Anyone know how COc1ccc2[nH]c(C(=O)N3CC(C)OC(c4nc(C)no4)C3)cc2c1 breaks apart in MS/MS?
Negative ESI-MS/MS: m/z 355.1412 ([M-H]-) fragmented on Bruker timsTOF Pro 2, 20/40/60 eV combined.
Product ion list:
125.0359 <85>
131.0372 <36>
146.0612 <4>
169.0394 <3>
170.0477 <7>
214.0744 <66>
228.0916 <5>
229.0987 <100>
355.1430 <14>
Ion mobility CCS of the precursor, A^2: 194.0
